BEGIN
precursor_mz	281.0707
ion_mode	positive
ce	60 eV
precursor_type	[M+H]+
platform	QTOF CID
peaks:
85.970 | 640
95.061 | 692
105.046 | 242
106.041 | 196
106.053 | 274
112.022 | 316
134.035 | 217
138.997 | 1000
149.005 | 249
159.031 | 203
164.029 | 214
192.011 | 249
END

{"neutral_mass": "280.0630", "precursor_ion": "C11H13N4O3S+", "fragments": "164.029 C7H6N3S+; 138.997 C5H3N2OS+", "formula": "C11H12N4O3S", "rdbe": "8", "groups": "carboxylic acid; amide; pyrazole; thiazole", "smiles": "CC(C(=O)O)C(=O)Nc1nc(-c2cnn(C)c2)cs1"}
